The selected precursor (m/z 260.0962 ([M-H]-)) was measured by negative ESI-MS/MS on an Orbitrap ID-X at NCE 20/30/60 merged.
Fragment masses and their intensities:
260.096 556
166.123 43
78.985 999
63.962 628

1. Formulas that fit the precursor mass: C11H19NO4S (0.0 ppm), C14H16ClN3 (+0.8 ppm), C10H17FN3O2P (-2.9 ppm), C12H12FN5O (+3.4 ppm), C8H17F2NO6 (+4.1 ppm); 7 CHNOPSFCl formulas within 5 ppm
2. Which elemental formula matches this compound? C11H19NO4S
3. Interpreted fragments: 166.123 C10H16NO-, 78.985 CH3O2S-, 63.962 O2S-
4. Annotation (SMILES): CS(=O)(=O)CC1(C(=O)NC2CCCC2)COC1
